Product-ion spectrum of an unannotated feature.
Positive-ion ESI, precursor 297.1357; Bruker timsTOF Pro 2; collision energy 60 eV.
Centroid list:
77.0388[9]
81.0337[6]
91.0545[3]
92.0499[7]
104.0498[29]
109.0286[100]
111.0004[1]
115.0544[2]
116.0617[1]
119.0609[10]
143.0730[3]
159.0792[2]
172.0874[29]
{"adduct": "[M+H]+", "fragments": "172.0874 C10H10N3+, 109.0286 C6H5O2+, 104.0498 C7H6N+, 92.0499 C6H6N+, 77.0388 C6H5+", "formula": "C16H16N4O2", "rdbe": "11", "smiles": "Cc1ccoc1C(=O)NCCc1nc(-c2ccccc2)n[nH]1"}
